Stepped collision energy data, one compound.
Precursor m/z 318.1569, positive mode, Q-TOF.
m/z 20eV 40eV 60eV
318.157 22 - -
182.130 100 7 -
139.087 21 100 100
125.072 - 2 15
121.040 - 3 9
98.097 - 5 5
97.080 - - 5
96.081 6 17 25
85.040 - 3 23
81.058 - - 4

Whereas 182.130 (C9H16N3O+) is the most intense fragment under gentle conditions, 139.087 (C7H11N2O+) prevails under harsh ones.
{"adduct": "[M+H]+", "fragments": "182.130 C9H16N3O+, 139.087 C7H11N2O+, 125.072 C6H9N2O+, 96.081 C6H10N+, 85.040 C3H5N2O+", "formula": "C15H19N5O3", "name": "1-(1-{[3-(furan-3-yl)-1,2,4-oxadiazol-5-yl]methyl}piperidin-4-yl)imidazolidin-2-one", "smiles": "C1CN(Cc2nc(-c3ccoc3)no2)CCC1N1CCNC1=O"}
